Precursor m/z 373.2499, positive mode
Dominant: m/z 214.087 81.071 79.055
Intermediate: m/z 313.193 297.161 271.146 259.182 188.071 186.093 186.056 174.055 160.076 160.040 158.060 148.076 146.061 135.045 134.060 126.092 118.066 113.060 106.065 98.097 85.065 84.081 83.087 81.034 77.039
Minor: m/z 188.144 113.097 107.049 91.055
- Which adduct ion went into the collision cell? [M+H]+
- Which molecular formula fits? C22H32N2O3
- Can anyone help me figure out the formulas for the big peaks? 214.087 C13H12NO2+; 134.060 C8H8NO+; 113.060 C6H9O2+; 81.071 C6H9+; 79.055 C6H7+
- The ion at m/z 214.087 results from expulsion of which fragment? C9H21NO
- Please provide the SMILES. COCCC1(C(=O)Nc2ccc(C(=O)N3CCCC(C)C3)cc2C)CCC1
- MS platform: Bruker timsTOF Pro 2
- CE: 60 eV
- CCS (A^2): 199.9
